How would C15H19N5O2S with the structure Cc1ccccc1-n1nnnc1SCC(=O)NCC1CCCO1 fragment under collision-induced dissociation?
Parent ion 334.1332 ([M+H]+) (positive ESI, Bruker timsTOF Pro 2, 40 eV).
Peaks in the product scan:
67.0548:325 "C5H7+"
71.0496:130 "C4H7O+"
83.0496:187 "C5H7O+"
84.0571:58
85.0652:999 "C5H9O+"
88.0217:66 "C3H6NS+"
90.0011:77 "C2H4NOS+"
100.0767:85 "C5H10NO+"
102.0012:147 "C3H4NOS+"
102.0380:424 "C4H8NS+"
106.0653:67 "C7H8N+"
116.0505:64
131.0603:86
133.0767:420
163.0326:156
177.0487:449
Ion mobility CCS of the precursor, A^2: 179.9
